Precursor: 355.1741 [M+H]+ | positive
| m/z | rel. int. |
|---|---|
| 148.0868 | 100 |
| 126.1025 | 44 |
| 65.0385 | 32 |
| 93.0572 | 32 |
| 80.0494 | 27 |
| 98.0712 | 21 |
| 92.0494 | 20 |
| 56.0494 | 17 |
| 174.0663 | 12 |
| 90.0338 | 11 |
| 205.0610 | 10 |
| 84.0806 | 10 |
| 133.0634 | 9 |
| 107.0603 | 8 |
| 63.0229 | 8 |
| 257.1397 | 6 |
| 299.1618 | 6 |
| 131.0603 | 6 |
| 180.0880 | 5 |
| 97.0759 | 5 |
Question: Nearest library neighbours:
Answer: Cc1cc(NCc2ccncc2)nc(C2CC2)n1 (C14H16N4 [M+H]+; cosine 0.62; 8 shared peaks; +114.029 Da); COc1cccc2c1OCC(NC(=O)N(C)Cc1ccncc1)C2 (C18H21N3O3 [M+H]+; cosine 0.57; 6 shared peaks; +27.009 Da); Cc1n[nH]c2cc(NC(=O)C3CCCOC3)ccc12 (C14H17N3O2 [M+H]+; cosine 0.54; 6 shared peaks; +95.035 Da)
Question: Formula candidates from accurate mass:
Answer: C17H21F3N4O (+0.2 ppm), C15H18N10O (+0.9 ppm), C18H26O7 (-2.9 ppm); 29 CHNOPSFCl formulas within 5 ppm
Question: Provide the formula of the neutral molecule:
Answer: C15H18N10O
Question: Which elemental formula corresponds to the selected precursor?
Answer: C15H19N10O+
Question: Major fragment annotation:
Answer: 93.0572 C6H7N+; 80.0494 C5H6N+; 65.0385 C5H5+
Question: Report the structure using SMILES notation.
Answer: n1nnn2c1CCC(NC(=O)Nc1cccc(-n3nnnc3C)c1)CC2
Question: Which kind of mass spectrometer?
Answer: Orbitrap ID-X, MSn scans merged into one pseudo-MS2
Question: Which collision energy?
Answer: merged NCE 15/20/40/60
